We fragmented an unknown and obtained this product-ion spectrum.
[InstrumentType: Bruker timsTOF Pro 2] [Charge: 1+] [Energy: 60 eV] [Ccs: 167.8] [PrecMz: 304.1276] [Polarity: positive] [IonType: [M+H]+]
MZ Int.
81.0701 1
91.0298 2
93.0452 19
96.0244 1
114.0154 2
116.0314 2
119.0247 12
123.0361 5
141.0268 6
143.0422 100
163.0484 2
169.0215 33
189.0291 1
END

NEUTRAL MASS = 303.1195
PRECURSOR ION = C13H17F3N3O2+
FRAGMENTS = 93.0452 C5H5N2+
FORMULA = C13H16F3N3O2
RDBE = 6
GROUPS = alcohol, urea, pyridine, trifluoromethyl
SMILES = O=C(Nc1ccc(C(F)(F)F)nc1)NC1(CO)CCCC1
